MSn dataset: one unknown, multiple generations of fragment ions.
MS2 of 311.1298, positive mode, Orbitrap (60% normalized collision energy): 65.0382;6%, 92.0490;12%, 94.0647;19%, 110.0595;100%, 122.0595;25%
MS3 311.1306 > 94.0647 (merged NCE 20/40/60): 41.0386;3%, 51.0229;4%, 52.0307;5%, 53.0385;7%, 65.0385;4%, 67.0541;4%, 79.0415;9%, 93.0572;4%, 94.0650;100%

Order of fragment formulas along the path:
C17H16FN4O+ -(C11H8FN3O)-> C6H8N+
What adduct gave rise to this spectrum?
[M+H]+
Proposed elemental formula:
C17H15FN4O
Annotated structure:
COc1ncccc1CNc1ncnc(-c2ccccc2)c1F
